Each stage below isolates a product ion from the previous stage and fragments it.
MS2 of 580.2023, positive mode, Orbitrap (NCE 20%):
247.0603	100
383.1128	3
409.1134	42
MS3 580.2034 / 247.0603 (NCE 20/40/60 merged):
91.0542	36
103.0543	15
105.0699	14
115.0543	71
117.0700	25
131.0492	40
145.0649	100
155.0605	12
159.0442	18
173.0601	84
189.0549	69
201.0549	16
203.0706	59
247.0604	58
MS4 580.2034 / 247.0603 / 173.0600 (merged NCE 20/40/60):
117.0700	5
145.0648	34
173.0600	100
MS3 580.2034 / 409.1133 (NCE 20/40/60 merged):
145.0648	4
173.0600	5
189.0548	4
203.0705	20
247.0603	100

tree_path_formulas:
C27H34NO13+, minus C14H23NO8 gives C13H11O5+, minus C2H2O3 gives C11H9O2+
C27H34NO13+, minus C8H13NO3 gives C19H21O10+
adduct: [M+NH4]+
formula: C27H30O13
class: Lignans, neolignans and related compounds > Lignan glycosides
smiles: COc1cc(C2c3cc4c(c(OC5OC(CO)C(O)C(O)C5O)c3CC3COC(=O)C32)OCO4)cc(OC)c1O
name: alpha-peltatin-beta-D-glucoside
reported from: Podophyllum peltatum
